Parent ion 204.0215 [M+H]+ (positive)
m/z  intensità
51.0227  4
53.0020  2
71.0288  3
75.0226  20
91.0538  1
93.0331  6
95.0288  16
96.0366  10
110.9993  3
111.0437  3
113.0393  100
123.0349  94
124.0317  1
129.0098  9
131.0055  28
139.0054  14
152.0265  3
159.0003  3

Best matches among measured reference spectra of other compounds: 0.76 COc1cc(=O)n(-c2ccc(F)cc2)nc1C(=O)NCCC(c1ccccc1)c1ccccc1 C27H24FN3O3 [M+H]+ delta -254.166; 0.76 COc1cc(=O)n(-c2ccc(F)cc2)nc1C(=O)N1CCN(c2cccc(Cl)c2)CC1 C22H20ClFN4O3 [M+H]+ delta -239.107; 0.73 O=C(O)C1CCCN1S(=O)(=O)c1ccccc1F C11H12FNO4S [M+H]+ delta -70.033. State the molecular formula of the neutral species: C8H7ClFNO2. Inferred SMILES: NC(C(=O)O)c1ccc(Cl)c(F)c1. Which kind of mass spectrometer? Orbitrap ID-X. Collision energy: NCE 60%.
